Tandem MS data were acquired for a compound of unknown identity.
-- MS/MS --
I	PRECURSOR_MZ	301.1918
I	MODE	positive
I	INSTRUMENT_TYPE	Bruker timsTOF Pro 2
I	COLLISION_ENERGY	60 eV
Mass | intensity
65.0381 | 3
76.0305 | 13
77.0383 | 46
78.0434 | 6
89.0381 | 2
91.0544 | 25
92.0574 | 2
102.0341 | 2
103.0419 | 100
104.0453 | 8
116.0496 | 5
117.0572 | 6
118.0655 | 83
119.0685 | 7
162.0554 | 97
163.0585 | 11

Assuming [M+H]+, what neutral mass results? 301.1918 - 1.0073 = 300.1845 Da.
Filtering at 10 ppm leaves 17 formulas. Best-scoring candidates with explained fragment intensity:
C18H24N2O2 +2.5 ppm, 76%
C11H21FN8O +7.6 ppm, 66%
C13H22F2N6 -9.6 ppm, 66%
Evidence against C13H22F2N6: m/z 162.0554 is matched only by C9H8NO2+ from C18H24N2O2.
Assigned: C18H24N2O2; ppm error +2.5; rings + double bonds 8.
Product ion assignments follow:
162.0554 C9H8NO2+, loss of C9H17N
118.0655 C8H8N+, loss of C10H17NO2
103.0419 C7H5N+, loss of C11H20NO2
91.0544 C7H7+, loss of C11H18N2O2; benzyl/tropylium
77.0383 C6H5+, loss of C12H20N2O2; phenyl
Structural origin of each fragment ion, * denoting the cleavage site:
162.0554 *Cc1ccc2c(c1)oc(=O)n2C
Formula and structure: C18H24N2O2; Cn1c(=O)oc2cc(CN3CCC4(CCCC4)CC3)ccc21
